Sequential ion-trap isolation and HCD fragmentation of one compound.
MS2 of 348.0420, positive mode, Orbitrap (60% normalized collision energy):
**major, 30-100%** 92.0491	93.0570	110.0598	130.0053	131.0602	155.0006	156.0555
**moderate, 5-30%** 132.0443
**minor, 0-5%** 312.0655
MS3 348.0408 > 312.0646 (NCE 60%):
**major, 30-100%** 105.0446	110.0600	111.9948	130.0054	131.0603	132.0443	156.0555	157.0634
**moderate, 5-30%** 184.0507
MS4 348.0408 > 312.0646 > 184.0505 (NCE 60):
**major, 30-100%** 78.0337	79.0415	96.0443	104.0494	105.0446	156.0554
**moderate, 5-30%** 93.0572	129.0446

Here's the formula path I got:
C15H12Cl2N5O+ -(ClH)-> C15H11ClN5O+ -(C5H5ClN2)-> C10H6N3O+
Give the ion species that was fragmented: [M+H]+
Chemical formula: C15H11Cl2N5O
Compound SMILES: O=c1c(Cl)c(NCc2ccccn2)cnn1-c1cccc(Cl)n1
State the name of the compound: 4-chloro-2-(6-chloro-2-pyridinyl)-5-[(2-pyridinylmethyl)amino]-3(2H)-pyridazinone
